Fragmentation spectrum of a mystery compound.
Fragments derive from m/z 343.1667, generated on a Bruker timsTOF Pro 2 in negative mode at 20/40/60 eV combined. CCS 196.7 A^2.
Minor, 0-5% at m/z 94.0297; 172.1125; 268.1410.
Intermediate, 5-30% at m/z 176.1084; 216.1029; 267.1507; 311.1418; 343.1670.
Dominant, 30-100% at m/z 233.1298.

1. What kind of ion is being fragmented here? [M-H]-
2. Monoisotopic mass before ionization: 344.1736
3. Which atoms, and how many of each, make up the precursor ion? C19H23N2O4-
4. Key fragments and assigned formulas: 311.1418 C18H19N2O3-, 267.1507 C17H19N2O-, 233.1298 C13H17N2O2-, 216.1029 C13H14NO2-, 176.1084 C11H14NO-
5. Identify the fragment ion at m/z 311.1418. C18H19N2O3-
6. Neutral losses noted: CH4O (methanol) to 311.1418
7. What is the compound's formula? C19H24N2O4
8. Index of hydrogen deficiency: 9
9. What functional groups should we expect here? ester; amide; methoxy; benzene ring; alkyne
10. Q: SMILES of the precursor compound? C#CCC(NC(=O)CNC(=O)c1ccc(C(C)(C)C)cc1)C(=O)OC
